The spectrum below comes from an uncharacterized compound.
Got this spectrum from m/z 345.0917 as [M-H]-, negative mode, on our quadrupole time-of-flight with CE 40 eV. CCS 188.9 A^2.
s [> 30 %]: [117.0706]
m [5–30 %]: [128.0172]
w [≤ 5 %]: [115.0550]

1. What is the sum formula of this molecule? C17H18N2O4S
2. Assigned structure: COCc1nc(C(=O)N2CC(C(=O)O)C(c3ccccc3)C2)cs1
